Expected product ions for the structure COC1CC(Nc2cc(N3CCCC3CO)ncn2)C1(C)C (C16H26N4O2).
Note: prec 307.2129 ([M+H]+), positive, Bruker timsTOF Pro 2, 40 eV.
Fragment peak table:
# over 30%
221.141 [C11H17N4O+], 195.125 [C9H15N4O+], 249.172 [C13H21N4O+], 307.214 [C16H27N4O2+], 203.130 [C11H15N4+]
# 5 to 30%
81.070 [C6H9+], 177.114 [C9H13N4+], 275.187 [C15H23N4O+], 79.055 [C6H7+], 231.161 [C13H19N4+], 149.083 [C7H9N4+]
# up to 5%
175.099 [C9H11N4+], 163.098 [C8H11N4+], 113.097 [C7H13O+], 207.125 [C10H15N4O+], 150.104 [C8H12N3+], 190.122, 162.091, 123.067 [C5H7N4+], 189.114 [C10H13N4+]
CCS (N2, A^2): 178.6
